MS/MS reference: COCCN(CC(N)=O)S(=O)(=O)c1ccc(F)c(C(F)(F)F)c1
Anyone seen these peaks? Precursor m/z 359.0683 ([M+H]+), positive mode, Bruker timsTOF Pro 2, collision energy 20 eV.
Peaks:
>30%	314.047 [C11H12F4NO3S+]	327.042 [C11H11F4N2O3S+]
5-30%	88.076 [C4H10NO+]	99.055 [C4H7N2O+]	284.037 [C10H10F4NO2S+]	316.045	329.040	359.068 [C12H15F4N2O4S+]
<5%	83.060 [C4H7N2+]	298.017 [C10H8F4NO3S+]
Ion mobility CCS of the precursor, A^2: 172.3
